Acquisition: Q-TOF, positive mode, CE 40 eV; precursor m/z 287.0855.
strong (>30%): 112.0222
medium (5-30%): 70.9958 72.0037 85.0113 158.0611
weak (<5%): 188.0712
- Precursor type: [M+H]+
- Which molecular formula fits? C15H14N2O2S
- Predicted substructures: methoxy; benzene ring; pyridine; thiazole
- Output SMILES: COc1ccc2c(OCc3nc(C)cs3)ccnc2c1
